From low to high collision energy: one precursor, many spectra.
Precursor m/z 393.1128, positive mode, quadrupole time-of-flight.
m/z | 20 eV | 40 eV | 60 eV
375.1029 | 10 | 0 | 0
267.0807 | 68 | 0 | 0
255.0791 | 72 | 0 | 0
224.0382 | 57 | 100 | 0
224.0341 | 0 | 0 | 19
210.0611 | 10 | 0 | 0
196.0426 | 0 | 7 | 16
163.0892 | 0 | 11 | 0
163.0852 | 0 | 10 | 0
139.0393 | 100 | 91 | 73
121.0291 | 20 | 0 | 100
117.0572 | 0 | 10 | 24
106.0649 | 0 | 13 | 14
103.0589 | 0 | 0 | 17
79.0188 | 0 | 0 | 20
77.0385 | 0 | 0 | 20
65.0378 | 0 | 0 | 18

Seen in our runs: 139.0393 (C7H7O3+) tops the low-energy scan, 121.0291 (C7H5O2+) tops the high-energy scan.
Adduct: [M+H]+
Fragments: 375.1029 C18H19N2O5S+, 267.0807 C12H15N2O3S+, 255.0791 C11H15N2O3S+, 224.0382 C10H10NO3S+, 196.0426 C9H10NO2S+, 139.0393 C7H7O3+, 121.0291 C7H5O2+, 117.0572 C8H7N+
Formula: C18H20N2O6S
Smiles: c1ccc(N2CCCS2(=O)=O)cc1C(=O)N(C)Cc1cc(C(=O)O)c(C)o1
